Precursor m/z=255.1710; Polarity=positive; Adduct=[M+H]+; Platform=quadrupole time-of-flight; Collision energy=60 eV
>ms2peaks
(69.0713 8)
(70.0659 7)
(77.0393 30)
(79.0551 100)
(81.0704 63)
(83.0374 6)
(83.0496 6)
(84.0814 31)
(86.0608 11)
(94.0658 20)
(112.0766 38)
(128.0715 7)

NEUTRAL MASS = 254.1630
PRECURSOR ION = C13H23N2O3+
FRAGMENTS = 112.0766 C6H10NO+; 81.0704 C6H9+; 79.0551 C6H7+
DIAGNOSTIC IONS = 84.0814 = tetrahydropyridinium (piperidine type)
FORMULA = C13H22N2O3
RDBE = 4
GROUPS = amide, lactam
SMILES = O1CCCC(NC(=O)C2(C)CCC(=O)NC2)CC1
